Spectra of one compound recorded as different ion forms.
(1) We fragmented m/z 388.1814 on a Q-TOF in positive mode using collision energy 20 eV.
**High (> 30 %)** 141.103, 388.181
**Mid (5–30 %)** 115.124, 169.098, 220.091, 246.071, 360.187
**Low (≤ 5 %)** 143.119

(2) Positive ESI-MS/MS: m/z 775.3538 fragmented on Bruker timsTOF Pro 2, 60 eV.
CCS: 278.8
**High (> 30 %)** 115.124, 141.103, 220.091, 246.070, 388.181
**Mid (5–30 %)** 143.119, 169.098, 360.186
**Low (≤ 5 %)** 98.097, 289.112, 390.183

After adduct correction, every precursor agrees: 387.1741 from 388.1814 as [M+H]+; 387.1733 from 775.3538 as [2M+H]+.
State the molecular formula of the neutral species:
C19H25N5O2S
Fragment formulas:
from the [2M+H]+ precursor, 360.186 C18H26N5OS+; 246.070 C12H12N3OS+; 220.091 C11H14N3S+; 141.103 C7H13N2O+; 115.124 C6H15N2+
Please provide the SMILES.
CC(C)C1C(=O)NCCN1C(=O)Nc1nnc(C(C)(C)c2ccccc2)s1
